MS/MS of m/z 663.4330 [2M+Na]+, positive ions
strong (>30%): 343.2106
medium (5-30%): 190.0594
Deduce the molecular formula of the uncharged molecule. C17H28N4O2. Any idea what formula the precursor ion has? C34H56N8NaO4+. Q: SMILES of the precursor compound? Cc1noc(CCCNC(=O)N2CCC3(CCCCC3)CC2)n1. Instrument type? Bruker timsTOF Pro 2. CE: 60 eV. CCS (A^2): 262.7.
